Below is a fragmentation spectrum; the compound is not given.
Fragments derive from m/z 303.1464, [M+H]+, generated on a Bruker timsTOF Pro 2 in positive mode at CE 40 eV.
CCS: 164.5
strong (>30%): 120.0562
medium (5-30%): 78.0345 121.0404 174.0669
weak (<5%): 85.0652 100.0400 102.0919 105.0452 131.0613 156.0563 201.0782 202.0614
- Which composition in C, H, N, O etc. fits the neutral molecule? C15H18N4O3
- SMILES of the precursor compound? O=C(CCc1nc(-c2ccccn2)no1)NCC1CCCO1
